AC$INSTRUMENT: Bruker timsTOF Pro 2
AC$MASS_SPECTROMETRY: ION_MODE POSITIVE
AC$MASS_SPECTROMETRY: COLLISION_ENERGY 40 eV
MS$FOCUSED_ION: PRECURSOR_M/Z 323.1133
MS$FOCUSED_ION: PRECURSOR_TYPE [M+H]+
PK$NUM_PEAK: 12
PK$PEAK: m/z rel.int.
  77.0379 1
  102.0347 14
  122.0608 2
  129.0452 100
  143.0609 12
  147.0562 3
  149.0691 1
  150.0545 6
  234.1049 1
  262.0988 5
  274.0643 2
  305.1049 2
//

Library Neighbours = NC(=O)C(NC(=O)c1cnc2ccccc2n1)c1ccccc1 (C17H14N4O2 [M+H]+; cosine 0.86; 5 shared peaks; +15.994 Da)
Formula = C17H14N4O3
Smiles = c1c(C(N)=O)ccc(NC(=O)c2cnc3ccccc3n2)c1OC
